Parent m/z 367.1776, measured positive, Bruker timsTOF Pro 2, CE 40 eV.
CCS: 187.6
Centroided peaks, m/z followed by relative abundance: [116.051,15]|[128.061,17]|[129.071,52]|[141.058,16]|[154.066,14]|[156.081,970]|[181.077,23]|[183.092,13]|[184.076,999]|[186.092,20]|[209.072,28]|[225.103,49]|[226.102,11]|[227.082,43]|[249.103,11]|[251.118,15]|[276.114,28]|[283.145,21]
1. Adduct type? [M+H]+
2. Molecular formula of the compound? C20H22N4O3
3. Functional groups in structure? amide, methoxy, benzene ring, pyridine, pyrrolidine
4. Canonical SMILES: COC1CC(c2nnc(C)o2)N(C(=O)c2cc3cc(C)ccc3nc2C)C1
5. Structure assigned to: 3-[(2R,4S)-4-methoxy-2-(5-methyl-1,3,4-oxadiazol-2-yl)pyrrolidine-1-carbonyl]-2,6-dimethylquinoline
